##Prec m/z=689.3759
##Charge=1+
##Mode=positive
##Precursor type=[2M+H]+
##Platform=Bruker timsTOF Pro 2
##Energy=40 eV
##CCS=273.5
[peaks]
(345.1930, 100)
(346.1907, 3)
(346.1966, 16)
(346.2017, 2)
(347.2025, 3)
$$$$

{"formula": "C18H24N4O3"}
